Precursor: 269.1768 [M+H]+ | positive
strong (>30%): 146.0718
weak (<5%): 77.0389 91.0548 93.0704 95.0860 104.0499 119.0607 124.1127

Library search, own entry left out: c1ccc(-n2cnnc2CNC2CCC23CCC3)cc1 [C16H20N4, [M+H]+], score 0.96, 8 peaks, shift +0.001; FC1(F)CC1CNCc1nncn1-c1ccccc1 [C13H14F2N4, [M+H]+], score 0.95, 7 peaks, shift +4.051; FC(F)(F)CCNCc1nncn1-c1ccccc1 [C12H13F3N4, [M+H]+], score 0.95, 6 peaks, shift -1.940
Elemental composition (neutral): C16H20N4
Write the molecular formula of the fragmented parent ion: C16H21N4+
Telltale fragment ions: 77.0389 = phenyl
Candidate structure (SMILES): c1ccc(-n2cnnc2CNCC2CC3CC3C2)cc1
Instrument: Bruker timsTOF Pro 2
CE: 40 eV
CCS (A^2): 169.4
